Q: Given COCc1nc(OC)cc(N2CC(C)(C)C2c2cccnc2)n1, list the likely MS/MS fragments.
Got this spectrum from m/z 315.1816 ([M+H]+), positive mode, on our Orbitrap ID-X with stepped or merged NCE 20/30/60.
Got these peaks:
mz, Relative
56.0494, 3
68.0368, 19
69.0446, 10
93.0446, 5
106.0649, 4
107.0477, 7
121.0395, 5
134.0962, 4
135.0426, 21
150.0661, 11
168.0767, 3
182.0923, 100
210.1237, 2
315.1814, 63
